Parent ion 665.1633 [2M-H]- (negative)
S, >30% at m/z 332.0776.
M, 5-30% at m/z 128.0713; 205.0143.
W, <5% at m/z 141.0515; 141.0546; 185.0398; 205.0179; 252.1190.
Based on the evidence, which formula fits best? C14H17F2NO4S. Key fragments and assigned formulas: 128.0713 C6H10NO2-. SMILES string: C(F)(F)c1ccc(CS(=O)(=O)N2CCCCC2C(=O)O)cc1. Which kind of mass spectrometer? Bruker timsTOF Pro 2. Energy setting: 40 eV. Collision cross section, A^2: 242.1.
